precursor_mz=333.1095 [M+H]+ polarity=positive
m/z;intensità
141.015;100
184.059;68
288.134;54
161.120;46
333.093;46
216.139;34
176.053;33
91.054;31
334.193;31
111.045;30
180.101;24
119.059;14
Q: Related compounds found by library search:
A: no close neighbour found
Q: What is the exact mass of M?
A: 332.1006
Q: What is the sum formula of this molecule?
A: C14H18F2N2O3S
Q: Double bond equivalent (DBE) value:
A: 6
Q: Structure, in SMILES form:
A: CC1(CS(=O)(=O)NCCNC(=O)c2c(F)cccc2F)CC1
Q: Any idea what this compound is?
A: 2,6-difluoro-N-{2-[(1-methylcyclopropyl)methanesulfonamido]ethyl}benzamide
Q: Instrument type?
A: Bruker timsTOF Pro 2
Q: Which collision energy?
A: 20/40/60 eV combined
Q: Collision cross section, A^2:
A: 180.0
